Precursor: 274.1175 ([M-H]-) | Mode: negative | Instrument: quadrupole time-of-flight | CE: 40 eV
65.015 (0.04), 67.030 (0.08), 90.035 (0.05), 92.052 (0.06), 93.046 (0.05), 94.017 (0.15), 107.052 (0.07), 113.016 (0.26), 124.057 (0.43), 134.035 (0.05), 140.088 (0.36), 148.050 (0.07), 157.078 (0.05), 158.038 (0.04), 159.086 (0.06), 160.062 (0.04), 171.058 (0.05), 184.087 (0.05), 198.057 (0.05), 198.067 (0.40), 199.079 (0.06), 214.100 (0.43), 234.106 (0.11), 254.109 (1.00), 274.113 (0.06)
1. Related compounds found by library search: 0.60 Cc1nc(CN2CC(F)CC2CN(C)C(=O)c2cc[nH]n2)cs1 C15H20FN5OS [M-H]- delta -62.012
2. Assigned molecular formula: C12H16F3N3O
3. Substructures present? amide; piperidine; pyrazole; trifluoromethyl
4. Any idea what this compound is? 3,3-dimethyl-1-(1H-pyrazole-3-carbonyl)-4-(trifluoromethyl)piperidine
5. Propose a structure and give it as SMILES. CC1(C)CN(C(=O)c2cc[nH]n2)CCC1C(F)(F)F
